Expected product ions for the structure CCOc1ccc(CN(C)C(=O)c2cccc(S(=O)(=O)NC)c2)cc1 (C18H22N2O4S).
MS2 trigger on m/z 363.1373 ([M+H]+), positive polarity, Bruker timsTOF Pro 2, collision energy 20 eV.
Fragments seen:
peak_list = {
    107.049: 18,
    135.082: 100,
    198.022: 42
}
Ion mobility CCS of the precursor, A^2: 204.0
